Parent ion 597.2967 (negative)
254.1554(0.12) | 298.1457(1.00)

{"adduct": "[2M-H]-", "formula": "C18H21NO3", "precursor_ion": "C36H41N2O6-", "smiles": "Cc1ccc(C(=O)N2C3CC4CC(C3)CC2C4)cc1C(=O)O", "instrument": "Bruker timsTOF Pro 2", "collision_energy": "40 eV", "ccs": "239.3"}
